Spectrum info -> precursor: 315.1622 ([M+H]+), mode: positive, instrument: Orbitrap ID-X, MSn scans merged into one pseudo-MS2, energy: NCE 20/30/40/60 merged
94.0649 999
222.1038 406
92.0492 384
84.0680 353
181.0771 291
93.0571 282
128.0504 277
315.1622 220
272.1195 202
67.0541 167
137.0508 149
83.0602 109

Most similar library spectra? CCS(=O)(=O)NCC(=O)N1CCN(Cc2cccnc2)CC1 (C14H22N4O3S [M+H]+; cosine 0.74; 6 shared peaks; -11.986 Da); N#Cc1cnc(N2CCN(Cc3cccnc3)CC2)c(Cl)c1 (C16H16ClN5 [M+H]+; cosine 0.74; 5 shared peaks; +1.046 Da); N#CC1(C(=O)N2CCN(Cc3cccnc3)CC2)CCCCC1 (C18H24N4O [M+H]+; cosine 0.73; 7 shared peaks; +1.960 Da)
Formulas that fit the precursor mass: C9H21ClF2N8 (+1.1 ppm), C14H20F2N4O2 (-1.6 ppm), C17H19FN4O (+2.0 ppm), C16H24ClFN2O (-3.8 ppm), C13H27FO5S (-4.5 ppm); 15 CHNOPSFCl formulas within 5 ppm
Formula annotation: C17H19FN4O
What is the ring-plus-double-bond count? 10
Structural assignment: Cc1nc(C(=O)N2CCN(Cc3cccnc3)CC2)ccc1F
